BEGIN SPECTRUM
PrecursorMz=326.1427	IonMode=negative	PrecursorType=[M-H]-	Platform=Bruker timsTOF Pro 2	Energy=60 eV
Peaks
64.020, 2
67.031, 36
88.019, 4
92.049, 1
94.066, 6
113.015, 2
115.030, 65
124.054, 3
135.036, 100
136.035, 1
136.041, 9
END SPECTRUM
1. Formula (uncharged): C17H18FN5O
2. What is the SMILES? CNC(=O)c1ccn(C2CCCN(c3cccc(F)c3C#N)C2)n1
3. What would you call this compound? 1-[1-(2-cyano-3-fluorophenyl)piperidin-3-yl]-N-methyl-1H-pyrazole-3-carboxamide
